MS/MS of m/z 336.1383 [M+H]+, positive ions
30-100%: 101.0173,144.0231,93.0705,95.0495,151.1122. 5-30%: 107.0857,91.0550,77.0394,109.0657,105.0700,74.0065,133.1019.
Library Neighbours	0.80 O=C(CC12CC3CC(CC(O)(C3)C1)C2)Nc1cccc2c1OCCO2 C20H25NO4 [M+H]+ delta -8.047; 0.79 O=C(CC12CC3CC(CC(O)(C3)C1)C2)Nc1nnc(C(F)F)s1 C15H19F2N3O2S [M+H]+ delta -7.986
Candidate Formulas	C16H19ClFN5 (-0.8 ppm), C8H23ClFN7O2S (+1.1 ppm), C16H21N3O3S (+2.0 ppm), C15H26ClNO3S (-3.5 ppm), C8H17F4N7O3 (-5.6 ppm); 59 CHNOPSFCl formulas within 10 ppm
Formula	C16H21N3O3S
Fragments	151.1122 C10H15O+; 144.0231 C4H6N3OS+; 101.0173 C3H5N2S+; 95.0495 C6H7O+; 93.0705 C7H9+
Smiles	NC(=O)c1cnc(NC(=O)CC23CC4CC(CC(O)(C4)C2)C3)s1
Instrument	Bruker timsTOF Pro 2
Collision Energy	60 eV
Ccs	186.1
